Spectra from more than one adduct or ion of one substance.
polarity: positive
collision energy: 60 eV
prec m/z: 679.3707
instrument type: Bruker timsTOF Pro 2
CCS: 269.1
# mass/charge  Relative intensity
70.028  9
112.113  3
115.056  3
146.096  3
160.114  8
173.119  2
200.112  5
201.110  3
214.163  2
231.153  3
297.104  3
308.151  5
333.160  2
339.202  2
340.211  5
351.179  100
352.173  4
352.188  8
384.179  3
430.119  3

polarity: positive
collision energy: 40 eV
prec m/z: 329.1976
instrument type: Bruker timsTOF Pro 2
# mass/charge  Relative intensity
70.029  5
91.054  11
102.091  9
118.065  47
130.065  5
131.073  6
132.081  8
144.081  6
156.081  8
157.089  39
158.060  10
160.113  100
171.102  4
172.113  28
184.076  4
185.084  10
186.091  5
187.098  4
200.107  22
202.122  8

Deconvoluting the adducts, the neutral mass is 328.1907 from 679.3707 as [2M+Na]+, 328.1903 from 329.1976 as [M+H]+.
Formula: C18H24N4O2
Fragments: from the [2M+Na]+ precursor, 351.179 C18H24N4NaO2+, 70.028 C3H4NO+
Smiles: Cc1ccc(-n2nnc(C(=O)N3CCOC(C)C3)c2C(C)C)cc1
